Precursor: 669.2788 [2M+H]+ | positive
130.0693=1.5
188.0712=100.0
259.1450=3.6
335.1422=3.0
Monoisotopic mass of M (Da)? 334.1351
Which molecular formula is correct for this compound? C17H22N2O3S
Note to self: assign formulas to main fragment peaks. 335.1422 C17H23N2O3S+, 259.1450 C15H19N2O2+, 188.0712 C11H10NO2+
Tentative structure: CC1(C)CN(C(=O)c2ccc(N3CCCC3=O)cc2)CCS1=O
What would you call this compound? 2,2-dimethyl-4-[4-(2-oxopyrrolidin-1-yl)benzoyl]-1lambda4-thiomorpholin-1-one
Instrument: Bruker timsTOF Pro 2
Energy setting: 60 eV
CCS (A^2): 255.8
